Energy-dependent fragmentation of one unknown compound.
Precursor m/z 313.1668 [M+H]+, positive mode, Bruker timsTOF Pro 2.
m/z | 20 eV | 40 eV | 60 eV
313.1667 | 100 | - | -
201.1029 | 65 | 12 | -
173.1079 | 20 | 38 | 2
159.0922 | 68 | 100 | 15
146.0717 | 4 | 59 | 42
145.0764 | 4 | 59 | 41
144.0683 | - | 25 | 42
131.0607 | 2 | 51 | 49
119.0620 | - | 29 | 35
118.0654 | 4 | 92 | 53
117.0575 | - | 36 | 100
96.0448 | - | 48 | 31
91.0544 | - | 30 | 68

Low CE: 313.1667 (C17H21N4O2+) most intense. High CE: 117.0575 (C8H7N+) most intense.
Which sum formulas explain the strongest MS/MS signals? 201.1029 C12H13N2O+; 173.1079 C11H13N2+; 159.0922 C10H11N2+; 146.0717 C8H8N3+; 145.0764 C9H9N2+; 144.0683 C9H8N2+; 131.0607 C8H7N2+; 119.0620 C7H7N2+. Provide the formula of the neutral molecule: C17H20N4O2. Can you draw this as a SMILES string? Cc1cc(CNC2CC(=O)N(C3CC3)C2c2cccnc2)no1.
